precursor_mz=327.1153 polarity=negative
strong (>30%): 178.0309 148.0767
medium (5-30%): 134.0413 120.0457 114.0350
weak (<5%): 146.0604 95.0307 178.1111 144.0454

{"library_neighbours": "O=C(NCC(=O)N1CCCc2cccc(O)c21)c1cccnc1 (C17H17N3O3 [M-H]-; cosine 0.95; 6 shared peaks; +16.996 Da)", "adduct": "[M-H]-", "neutral_mass": "328.1223", "formula": "C18H17FN2O3", "precursor_ion": "C18H16FN2O3-", "fragments": "178.0309 C9H5FNO2-, 148.0767 C9H10NO-, 134.0413 C8H5FN-, 120.0457 C7H6NO-, 114.0350 C8H4N-", "smiles": "O=C(NCC(=O)N1CCCc2cccc(O)c21)c1cccc(F)c1", "instrument": "Bruker timsTOF Pro 2", "collision_energy": "stepped 20/40/60 eV", "ccs": "176.8"}
